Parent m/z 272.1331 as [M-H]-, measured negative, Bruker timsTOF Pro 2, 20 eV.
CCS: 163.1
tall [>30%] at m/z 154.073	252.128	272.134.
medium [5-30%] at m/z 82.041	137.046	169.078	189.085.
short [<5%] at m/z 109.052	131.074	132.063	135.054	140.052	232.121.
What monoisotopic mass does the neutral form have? 273.1401
Major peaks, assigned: 252.128 C11H15FN5O-; 189.085 C8H11F2N2O-; 169.078 C8H10FN2O-; 154.073 C5H8N5O-; 140.052 C7H7FNO-; 137.046 C5H5N4O-; 109.052 C4H5N4-; 82.041 C3H4N3-
Identify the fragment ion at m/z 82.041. C3H4N3-
Identify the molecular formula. C11H17F2N5O
What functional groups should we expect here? urea
2D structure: Cn1nncc1CNC(=O)NC1CCC(F)(F)CC1
